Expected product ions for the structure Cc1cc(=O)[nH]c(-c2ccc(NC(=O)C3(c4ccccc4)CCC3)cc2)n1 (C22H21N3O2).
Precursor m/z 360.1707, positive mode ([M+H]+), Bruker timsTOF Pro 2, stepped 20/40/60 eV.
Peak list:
strong (>30%): 360.173 332.141
medium (5-30%): 103.055 249.103 84.046
weak (<5%): 120.046 304.145 203.082 221.108 131.086 91.055 202.098
Ion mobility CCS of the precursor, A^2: 198.3
